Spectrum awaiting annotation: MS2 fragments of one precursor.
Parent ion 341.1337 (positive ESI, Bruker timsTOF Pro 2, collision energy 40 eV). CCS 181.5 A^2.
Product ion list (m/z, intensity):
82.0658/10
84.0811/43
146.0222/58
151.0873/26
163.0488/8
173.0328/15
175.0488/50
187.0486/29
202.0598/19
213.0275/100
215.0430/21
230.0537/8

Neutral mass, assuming [M+H]+: 341.1337 - 1.0073 = 340.1264 Da.
Even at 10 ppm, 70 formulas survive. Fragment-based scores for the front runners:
C14H15F3N6O +1.4 ppm, 100%
C16H24N2O2S2 -4.4 ppm, 100%
C16H16N6O3 -5.8 ppm, 100%
While C14H15F3N6O and C16H16N6O3 explain an equal share of the peaks, the assignment goes to C14H15F3N6O (+1.4 ppm, RDBE 9).
MS2 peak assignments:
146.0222 C6H3F3N+, loss of C8H13N5O
84.0811 C5H10N+, loss of C9H6F3N5O; tetrahydropyridinium (piperidine type)
82.0658 C5H8N+, loss of C9H8F3N5O
The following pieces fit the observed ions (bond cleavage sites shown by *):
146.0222 *c1ccc(C(F)(F)F)cn1
82.0658 *C1CCCN(*)C1
Confirmed: NC1CCCN(C(=O)c2cn(-c3ccc(C(F)(F)F)cn3)nn2)C1 (C14H15F3N6O).
